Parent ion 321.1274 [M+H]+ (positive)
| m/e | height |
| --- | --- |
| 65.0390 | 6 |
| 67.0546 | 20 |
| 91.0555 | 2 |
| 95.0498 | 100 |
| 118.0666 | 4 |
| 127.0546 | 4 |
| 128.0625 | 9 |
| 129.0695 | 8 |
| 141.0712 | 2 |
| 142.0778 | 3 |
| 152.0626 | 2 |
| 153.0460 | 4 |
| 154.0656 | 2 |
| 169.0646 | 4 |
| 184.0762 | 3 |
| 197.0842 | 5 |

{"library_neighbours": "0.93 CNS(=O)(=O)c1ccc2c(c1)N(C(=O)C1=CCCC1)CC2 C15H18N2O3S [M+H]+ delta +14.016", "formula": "C16H20N2O3S", "fragments": "197.0842 C13H11NO+, 169.0646 C12H9O+, 95.0498 C6H7O+, 67.0546 C5H7+, 65.0390 C5H5+", "smiles": "c12ccc(S(=O)(=O)N(C)C)cc1N(C(=O)C1=CCCC1)CC2", "instrument": "Bruker timsTOF Pro 2", "collision_energy": "60 eV", "ccs": "179.8"}
